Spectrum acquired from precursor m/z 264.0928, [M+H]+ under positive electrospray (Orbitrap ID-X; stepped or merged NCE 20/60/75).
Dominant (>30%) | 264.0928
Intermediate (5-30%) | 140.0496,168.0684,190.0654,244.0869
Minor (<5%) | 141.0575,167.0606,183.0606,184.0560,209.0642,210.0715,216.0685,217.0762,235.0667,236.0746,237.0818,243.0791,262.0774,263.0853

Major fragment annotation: 263.0853 C16H10FN3+, 244.0869 C16H10N3+, 168.0684 C11H8N2+. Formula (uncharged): C16H10FN3. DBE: 13. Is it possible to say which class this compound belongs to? Pyridoindoles. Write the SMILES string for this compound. n1ccc2[nH]c3cc(-c4ccc(F)nc4)ccc3c2c1.
